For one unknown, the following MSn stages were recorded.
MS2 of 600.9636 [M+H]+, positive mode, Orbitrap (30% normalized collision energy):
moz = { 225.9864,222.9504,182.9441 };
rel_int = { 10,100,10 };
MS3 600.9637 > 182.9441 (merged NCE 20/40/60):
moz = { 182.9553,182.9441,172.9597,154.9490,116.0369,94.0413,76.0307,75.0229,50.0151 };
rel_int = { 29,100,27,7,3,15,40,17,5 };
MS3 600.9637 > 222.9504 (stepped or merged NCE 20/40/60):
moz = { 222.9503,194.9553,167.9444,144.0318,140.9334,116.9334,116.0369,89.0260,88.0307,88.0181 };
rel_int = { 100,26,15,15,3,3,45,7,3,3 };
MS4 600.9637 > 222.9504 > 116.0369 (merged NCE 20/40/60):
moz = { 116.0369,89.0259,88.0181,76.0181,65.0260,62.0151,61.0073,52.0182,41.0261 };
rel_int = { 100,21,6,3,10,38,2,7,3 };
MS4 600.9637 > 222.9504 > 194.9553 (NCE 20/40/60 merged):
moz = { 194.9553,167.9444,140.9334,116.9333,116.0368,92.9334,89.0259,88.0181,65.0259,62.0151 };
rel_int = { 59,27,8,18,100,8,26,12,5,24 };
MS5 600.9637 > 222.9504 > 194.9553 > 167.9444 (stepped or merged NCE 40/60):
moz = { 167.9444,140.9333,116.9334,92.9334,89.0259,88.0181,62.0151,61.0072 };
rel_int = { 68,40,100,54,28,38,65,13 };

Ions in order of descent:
C25H20Br2ClN4O2+ -(C18H16BrClN4O)-> C7H4BrO+
C25H20Br2ClN4O2+ -(C17H16BrClN2O)-> C8H4BrN2O+ -(CBrO)-> C7H4N2+
C25H20Br2ClN4O2+ -(C17H16BrClN2O)-> C8H4BrN2O+ -(CO)-> C7H4BrN2+ -(CHN)-> C6H3BrN+
What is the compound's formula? C25H19Br2ClN4O2
Proposed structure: O=C(c1cnn2cc(Br)ccc12)N1CCN(C(=O)c2ccc(Br)cc2)C(c2ccc(Cl)cc2)C1
Compound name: eIF4A3-IN-2
